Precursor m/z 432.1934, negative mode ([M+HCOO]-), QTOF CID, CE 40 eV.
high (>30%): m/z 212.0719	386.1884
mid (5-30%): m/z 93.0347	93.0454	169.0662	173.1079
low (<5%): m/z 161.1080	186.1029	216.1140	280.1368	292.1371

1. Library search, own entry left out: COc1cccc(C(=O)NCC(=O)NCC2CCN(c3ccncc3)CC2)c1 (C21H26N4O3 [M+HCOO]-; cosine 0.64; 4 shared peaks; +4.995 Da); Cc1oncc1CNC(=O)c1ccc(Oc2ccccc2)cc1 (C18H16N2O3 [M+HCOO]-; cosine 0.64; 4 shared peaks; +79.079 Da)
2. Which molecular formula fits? C24H25N3O2
3. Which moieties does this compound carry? amide; benzene ring; pyridine; piperidine
4. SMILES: O=C(NCC1CCN(c2ccncc2)CC1)c1cccc(Oc2ccccc2)c1
